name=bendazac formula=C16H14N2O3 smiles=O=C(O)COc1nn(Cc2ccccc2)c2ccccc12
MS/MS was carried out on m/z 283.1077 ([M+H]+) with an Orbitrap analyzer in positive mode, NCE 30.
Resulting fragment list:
- 91.0538:100.0 C7H7+
- 105.0695:2.7
- 237.1019:9.3 C15H13N2O+
- 283.1076:3.0 C16H15N2O3+
